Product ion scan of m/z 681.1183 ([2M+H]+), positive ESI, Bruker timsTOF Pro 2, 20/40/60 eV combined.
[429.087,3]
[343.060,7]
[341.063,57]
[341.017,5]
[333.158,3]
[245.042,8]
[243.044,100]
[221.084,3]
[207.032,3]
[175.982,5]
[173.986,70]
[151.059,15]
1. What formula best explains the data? C14H16N2O4S2
2. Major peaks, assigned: 173.986 C5H4NO4S+, 151.059 C9H11S+
3. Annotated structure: C1CCN(C(=O)c2coc(S(N)(=O)=O)c2)C1c1ccc(C)s1
4. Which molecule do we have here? 4-[2-(5-methylthiophen-2-yl)pyrrolidine-1-carbonyl]furan-2-sulfonamide
